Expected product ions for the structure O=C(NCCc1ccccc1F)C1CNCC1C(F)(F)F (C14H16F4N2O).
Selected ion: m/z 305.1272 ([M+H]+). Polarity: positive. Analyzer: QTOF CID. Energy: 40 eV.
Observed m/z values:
**+++ (>30%)** 123.0608 [C8H8F+], 138.0529 [C5H7F3N+], 166.0478 [C6H7F3NO+]
**++ (5-30%)** 103.0545 [C8H7+], 137.0213 [C5H4F3O+], 98.0403 [C5H5FN+], 276.1019 [C13H14F4NO+], 152.0876, 109.0264 [C4H4F3+], 91.0359 [C4H5F2+]
**+ (<5%)** 154.0476 [C5H7F3NO+], 140.0876 [C8H11FN+]
CCS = 163.1
